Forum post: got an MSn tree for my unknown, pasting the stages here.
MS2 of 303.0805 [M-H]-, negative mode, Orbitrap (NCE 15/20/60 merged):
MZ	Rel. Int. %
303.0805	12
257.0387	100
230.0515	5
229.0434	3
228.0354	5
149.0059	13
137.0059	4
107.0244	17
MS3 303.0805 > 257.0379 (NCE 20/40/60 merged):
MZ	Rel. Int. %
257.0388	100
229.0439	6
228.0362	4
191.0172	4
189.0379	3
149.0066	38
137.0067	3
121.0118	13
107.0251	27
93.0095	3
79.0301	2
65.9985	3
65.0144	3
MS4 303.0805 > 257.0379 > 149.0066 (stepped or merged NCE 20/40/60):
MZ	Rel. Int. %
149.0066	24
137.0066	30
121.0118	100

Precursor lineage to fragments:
C15H15N2O3S- -(C2H6O)-> C13H9N2O2S- -(C5H4N2O)-> C8H5OS-
What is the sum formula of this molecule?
C15H16N2O3S
Proposed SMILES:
CCOC(=O)C(Sc1nc(=O)cc(C)[nH]1)c1ccccc1
Exam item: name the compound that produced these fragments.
ETHYL 2-[(4-HYDROXY-6-METHYLPYRIMIDIN-2-YL)SULFANYL]-2-PHENYLACETATE
